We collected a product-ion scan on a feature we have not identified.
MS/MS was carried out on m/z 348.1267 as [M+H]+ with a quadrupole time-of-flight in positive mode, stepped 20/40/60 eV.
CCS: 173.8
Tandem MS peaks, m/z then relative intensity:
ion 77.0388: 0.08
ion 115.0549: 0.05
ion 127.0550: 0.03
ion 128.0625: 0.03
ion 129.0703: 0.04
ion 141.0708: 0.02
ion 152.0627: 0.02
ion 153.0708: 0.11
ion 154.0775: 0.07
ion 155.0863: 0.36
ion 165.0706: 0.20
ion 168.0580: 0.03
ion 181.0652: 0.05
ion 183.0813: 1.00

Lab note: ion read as [M+H]+, so M = 348.1267 - 1.0073 = 347.1194 Da.
formula_candidates=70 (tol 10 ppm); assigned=C18H21NO4S; error=+0.8 ppm; rdbe=9
Diagnostic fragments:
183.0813 C13H11O+, loss of C5H11NO3S
181.0652 C13H9O+, loss of C5H13NO3S
165.0706 C13H9+, loss of C5H13NO4S
155.0863 C12H11+, loss of C6H11NO4S
154.0775 C12H10+, loss of C6H12NO4S
153.0708 C12H9+, loss of C6H13NO4S
77.0388 C6H5+, loss of C12H17NO4S; phenyl
Rough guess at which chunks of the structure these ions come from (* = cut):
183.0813 *Cc1ccccc1Oc1ccccc1
181.0652 *Cc1ccccc1Oc1ccccc1
77.0388 *c1ccccc1
Which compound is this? N,N-dimethyl-2-[(2-phenoxyphenyl)methanesulfonyl]propanamide, C18H21NO4S, SMILES CC(C(=O)N(C)C)S(=O)(=O)Cc1ccccc1Oc1ccccc1.
